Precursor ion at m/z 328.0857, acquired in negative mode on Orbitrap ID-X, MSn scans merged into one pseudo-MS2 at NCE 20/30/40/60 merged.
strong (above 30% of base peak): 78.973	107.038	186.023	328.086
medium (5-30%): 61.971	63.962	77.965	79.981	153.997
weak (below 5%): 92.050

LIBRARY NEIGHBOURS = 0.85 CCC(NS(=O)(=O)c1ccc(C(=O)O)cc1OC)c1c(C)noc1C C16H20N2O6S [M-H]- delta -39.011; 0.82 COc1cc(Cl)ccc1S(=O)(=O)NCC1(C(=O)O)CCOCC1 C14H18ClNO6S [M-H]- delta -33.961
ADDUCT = [M-H]-
FORMULA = C14H19NO6S
SMILES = COc1ccccc1S(=O)(=O)NCC1(C(=O)O)CCOCC1
